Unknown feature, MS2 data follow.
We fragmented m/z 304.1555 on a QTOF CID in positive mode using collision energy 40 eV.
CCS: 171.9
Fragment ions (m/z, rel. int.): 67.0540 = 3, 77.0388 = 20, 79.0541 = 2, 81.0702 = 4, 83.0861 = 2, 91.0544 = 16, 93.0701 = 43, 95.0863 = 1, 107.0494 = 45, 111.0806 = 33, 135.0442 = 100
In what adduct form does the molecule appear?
[M+H]+
Uncharged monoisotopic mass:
303.1471
Top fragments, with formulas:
135.0442 C8H7O2+, 107.0494 C7H7O+, 93.0701 C7H9+
Interpret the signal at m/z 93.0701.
C7H9+
Are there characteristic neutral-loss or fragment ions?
91.0544 = benzyl/tropylium; 77.0388 = phenyl
Molecular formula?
C17H21NO4
Sum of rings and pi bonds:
8
Translate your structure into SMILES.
CN(Cc1ccc(C(=O)O)cc1)C(=O)C1OCC2CCCC21
